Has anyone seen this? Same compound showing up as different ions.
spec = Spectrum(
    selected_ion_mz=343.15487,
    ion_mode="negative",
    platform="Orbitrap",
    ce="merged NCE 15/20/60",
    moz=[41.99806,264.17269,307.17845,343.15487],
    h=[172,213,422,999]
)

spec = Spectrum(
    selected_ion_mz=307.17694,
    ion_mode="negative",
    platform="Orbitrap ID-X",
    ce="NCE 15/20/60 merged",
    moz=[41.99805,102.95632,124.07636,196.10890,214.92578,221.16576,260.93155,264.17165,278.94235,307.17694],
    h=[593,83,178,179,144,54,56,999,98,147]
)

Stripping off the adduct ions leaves 308.1855 from 343.15487 as [M+Cl]-; 308.1842 from 307.17694 as [M-H]-.
formula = C15H24N4O3
fragments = from the [M-H]- precursor, 196.10890 C9H14N3O2-; 124.07636 C7H10NO-; 41.99805 CNO-
smiles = CC(C)(C)n1cc(CNC(=O)NCC2CCC2)c(=O)[nH]c1=O
